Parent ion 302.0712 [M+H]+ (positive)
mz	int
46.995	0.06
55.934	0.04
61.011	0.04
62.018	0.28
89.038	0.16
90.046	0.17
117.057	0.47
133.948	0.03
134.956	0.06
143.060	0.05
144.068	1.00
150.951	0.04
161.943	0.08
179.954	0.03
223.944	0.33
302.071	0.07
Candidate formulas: C11H5F2N9 (+1.1 ppm), C13H11N5O2S (+1.9 ppm), C10H10ClF2N7 (-5.0 ppm); 26 CHNOPSFCl formulas within 5 ppm
Which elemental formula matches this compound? C13H11N5O2S
Identify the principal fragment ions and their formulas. 144.068 C9H8N2+; 143.060 C9H7N2+
Please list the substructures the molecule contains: aniline nitrogen; sulfonamide; benzene ring; pyridine; pyrimidine
Which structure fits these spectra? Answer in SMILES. Nc1ncc(S(=O)(=O)Nc2cccc3cccnc23)cn1
MS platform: Orbitrap ID-X, MSn scans merged into one pseudo-MS2
Energy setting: stepped or merged NCE 20/30/40/60
